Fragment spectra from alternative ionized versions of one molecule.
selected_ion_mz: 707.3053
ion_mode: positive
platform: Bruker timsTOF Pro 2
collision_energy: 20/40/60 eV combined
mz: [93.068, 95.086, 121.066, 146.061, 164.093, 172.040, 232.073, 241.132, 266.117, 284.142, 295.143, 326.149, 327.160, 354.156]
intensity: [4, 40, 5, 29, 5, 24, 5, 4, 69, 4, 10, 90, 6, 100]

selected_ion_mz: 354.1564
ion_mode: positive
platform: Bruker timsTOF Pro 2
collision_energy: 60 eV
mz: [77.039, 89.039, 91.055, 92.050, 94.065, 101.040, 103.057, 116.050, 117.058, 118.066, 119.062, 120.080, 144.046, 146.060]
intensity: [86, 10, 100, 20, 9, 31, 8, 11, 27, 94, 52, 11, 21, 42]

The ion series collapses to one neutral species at 353.1490 from 707.3053 as [2M+H]+, 353.1491 from 354.1564 as [M+H]+.
formula: C18H19N5O3
fragments: from the [2M+H]+ precursor, 354.156 C18H20N5O3+, 326.149 C18H20N3O3+, 266.117 C17H16NO2+, 146.061 C9H8NO+, 95.086 C7H11+
smiles: N1C(=O)CC(c2ccc(NC(=O)CCC3(CCC#C)N=N3)cc2)NC1=O
